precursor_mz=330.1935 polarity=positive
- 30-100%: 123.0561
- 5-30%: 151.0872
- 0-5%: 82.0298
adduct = [M+H]+
neutral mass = 329.1852
candidate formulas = C17H23N5O2 (+3.2 ppm), C11H25F2N5O4 (-3.8 ppm), C12H23F4N5O (+7.1 ppm); 25 CHNOPSFCl formulas within 10 ppm
formula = C17H23N5O2
precursor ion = C17H24N5O2+
name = 2-[1-(1-ethyl-3,5-dimethyl-1H-pyrazol-4-yl)-N-methylformamido]-N-(4-methylpyridin-2-yl)acetamide
smiles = CCn1nc(C)c(C(=O)N(C)CC(=O)Nc2cc(C)ccn2)c1C
instrument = Bruker timsTOF Pro 2
collision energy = 60 eV
